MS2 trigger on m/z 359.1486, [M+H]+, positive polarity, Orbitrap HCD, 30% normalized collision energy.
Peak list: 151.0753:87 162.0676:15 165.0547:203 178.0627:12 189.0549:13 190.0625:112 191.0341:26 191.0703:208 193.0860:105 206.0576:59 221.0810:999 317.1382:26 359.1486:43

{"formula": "C20H22O6", "rdbe": "10", "class": "Linear 1,3-diarylpropanoids / Chalcones and dihydrochalcones", "groups": "ketone; methoxy; benzene ring", "smiles": "COc1cc(C=CC(=O)c2ccc(OC)c(OC)c2)cc(OC)c1OC", "name": "MD2-IN-1"}
